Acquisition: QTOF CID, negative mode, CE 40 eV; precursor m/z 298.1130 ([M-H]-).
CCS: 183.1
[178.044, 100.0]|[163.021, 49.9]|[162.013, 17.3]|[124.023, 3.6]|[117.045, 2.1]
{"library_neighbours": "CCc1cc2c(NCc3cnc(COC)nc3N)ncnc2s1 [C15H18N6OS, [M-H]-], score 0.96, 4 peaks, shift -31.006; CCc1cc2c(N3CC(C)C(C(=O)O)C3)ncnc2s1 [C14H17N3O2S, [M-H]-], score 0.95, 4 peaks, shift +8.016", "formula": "C15H17N5S", "precursor_ion": "C15H16N5S-", "fragments": "178.044 C8H8N3S-; 163.021 C7H5N3S-; 162.013 C7H4N3S-", "smiles": "CCc1cc2c(NC3CCCc4cn[nH]c43)ncnc2s1"}
